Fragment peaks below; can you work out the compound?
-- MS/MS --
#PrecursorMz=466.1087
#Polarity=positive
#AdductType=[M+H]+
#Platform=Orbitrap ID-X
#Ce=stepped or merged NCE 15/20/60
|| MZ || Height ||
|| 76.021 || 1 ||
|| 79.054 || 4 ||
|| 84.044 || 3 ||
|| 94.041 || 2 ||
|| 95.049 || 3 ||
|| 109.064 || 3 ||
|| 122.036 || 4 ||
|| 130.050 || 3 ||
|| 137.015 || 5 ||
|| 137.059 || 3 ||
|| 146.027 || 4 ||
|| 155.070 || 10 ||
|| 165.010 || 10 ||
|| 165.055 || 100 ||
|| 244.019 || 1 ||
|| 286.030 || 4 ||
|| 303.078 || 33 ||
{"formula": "C22H24ClNO6S", "smiles": "COc1ccc(C(=O)CC(SCC(NC(C)=O)C(=O)O)c2ccc(Cl)cc2)cc1OC"}
